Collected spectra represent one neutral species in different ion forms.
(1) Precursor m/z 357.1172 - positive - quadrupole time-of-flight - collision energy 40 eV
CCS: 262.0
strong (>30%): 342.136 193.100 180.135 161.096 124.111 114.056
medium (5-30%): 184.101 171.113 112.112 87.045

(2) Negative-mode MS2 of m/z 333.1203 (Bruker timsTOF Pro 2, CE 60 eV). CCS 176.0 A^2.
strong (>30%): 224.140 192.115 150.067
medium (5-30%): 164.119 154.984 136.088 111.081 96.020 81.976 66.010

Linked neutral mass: 334.1280 from 357.1172 as [M+Na]+; 334.1276 from 333.1203 as [M-H]-
Formula: C13H20F2N4O2S
Fragments: from the [M+Na]+ precursor, 180.135 C9H19NNaO+, 171.113 C8H15N2O2+, 124.111 C8H14N+, 112.112 C7H14N+
Smiles: CCCC1(COC)CCCN1C(=O)Nc1nnc(C(F)F)s1
